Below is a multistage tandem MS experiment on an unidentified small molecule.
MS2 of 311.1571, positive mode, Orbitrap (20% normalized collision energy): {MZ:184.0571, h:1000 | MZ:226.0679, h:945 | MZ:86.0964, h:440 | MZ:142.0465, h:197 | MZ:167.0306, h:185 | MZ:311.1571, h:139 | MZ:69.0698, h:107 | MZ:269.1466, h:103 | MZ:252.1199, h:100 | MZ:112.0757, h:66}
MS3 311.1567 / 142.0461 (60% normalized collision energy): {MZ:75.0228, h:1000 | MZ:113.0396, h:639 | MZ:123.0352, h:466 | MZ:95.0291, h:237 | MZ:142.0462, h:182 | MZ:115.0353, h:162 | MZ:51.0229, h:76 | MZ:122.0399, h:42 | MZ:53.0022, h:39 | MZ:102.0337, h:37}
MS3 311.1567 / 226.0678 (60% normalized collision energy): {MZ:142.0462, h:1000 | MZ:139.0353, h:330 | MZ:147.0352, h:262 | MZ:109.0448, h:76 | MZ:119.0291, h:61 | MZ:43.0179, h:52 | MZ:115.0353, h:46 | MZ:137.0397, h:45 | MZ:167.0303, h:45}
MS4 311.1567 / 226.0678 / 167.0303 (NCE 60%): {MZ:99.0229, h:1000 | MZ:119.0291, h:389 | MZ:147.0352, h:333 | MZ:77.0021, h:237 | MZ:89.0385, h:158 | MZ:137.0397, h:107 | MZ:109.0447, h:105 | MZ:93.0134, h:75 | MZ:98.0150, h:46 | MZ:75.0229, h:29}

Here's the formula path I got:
C16H21F2N2O2+, minus C9H15NO2 gives C7H6F2N+
C16H21F2N2O2+, minus C5H11N gives C11H10F2NO2+, minus C2H5NO gives C9H5F2O+
adduct	[M+H]+
formula	C16H20F2N2O2
smiles	CC(=O)NC(CC(=O)NC1CCCC1)c1c(F)cccc1F
